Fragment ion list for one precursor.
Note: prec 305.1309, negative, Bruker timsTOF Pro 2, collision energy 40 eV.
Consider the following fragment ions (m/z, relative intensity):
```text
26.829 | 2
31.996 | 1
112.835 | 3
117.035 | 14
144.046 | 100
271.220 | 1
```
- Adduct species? [M-H]-
- Based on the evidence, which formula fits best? C16H19FN2O3
- Proposed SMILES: C1C(C)CC(=O)NC1C(=O)NC1(c2ccccc2F)COC1
